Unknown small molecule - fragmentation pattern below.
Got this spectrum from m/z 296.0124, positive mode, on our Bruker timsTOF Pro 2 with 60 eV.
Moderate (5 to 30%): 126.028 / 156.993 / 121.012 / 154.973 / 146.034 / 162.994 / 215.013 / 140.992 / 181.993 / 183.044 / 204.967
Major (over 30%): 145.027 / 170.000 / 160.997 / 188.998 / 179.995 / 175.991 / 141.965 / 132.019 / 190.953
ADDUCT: [M+H]+
NEUTRAL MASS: 295.0045
PRECURSOR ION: C11H10ClF3NOS+
FRAGMENTS: 215.013 C10H6F3S+, 190.953 C7H2ClF2S+, 188.998 C8H4F3S+, 179.995 C7H4ClF3+, 146.034 C7H5F3+, 145.027 C7H4F3+, 126.028 C7H4F2+
FORMULA: C11H9ClF3NOS
RDBE: 6
GROUPS: nitrile, benzene ring, trifluoromethyl, aryl chloride
SMILES: N#CCCCS(=O)c1ccc(Cl)c(C(F)(F)F)c1
